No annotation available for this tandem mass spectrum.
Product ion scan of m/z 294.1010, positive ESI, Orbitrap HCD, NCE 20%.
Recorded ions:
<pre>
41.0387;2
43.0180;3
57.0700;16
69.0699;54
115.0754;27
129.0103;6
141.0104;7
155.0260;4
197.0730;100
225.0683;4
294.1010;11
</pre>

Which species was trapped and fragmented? [M+H]+. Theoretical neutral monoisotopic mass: 293.0931. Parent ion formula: C14H17ClN3O2+. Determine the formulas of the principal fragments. 225.0683 C12H14ClO2+; 197.0730 C11H14ClO+; 141.0104 C7H6ClO+; 129.0103 C6H6ClO+; 115.0754 C6H11O2+; 69.0699 C5H9+; 57.0700 C4H9+. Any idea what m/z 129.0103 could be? C6H6ClO+. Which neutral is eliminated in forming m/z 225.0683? C2H3N3. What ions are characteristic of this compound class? 57.0700 = butyl cation. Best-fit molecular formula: C14H16ClN3O2. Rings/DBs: 8. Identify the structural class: Phenol ethers. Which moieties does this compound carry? ketone, benzene ring, aryl chloride. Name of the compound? triadimefon. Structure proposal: CC(C)(C)C(=O)C(Oc1ccc(Cl)cc1)n1cncn1.
